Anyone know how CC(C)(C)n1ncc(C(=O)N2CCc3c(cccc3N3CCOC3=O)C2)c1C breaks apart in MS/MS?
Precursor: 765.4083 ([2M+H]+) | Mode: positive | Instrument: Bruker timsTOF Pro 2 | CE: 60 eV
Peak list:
intense (over 30%) | 219.113 327.146
moderate (5 to 30%) | 109.040 245.093
faint (up to 5%) | 202.087 217.098 383.209
